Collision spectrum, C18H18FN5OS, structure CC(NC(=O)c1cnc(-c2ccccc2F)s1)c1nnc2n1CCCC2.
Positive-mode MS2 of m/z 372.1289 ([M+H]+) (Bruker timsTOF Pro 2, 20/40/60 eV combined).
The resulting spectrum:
82.040	4	C3H4N3+
83.048	2
96.056	3	C4H6N3+
108.056	8	C5H6N3+
109.064	5
124.087	41	C6H10N3+
150.103	51	C8H12N3+
178.013	42	C9H5FNS+
180.028	6	C9H7FNS+
193.109	7	C9H13N4O+
206.007	26	C10H5FNOS+
249.049	7	C12H10FN2OS+
329.086	4	C16H14FN4OS+
372.130	100	C18H19FN5OS+
Ion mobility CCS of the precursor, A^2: 193.8
